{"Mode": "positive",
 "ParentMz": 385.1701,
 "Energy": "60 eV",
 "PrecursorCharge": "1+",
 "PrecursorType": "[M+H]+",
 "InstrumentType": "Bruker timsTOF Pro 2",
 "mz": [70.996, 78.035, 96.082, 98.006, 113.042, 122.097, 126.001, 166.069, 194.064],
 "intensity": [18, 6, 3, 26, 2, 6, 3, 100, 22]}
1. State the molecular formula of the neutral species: C20H24N4O2S
2. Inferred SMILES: Cc1nc(C2CCCC2)sc1C(=O)N1CCN(C(=O)c2ccccn2)CC1
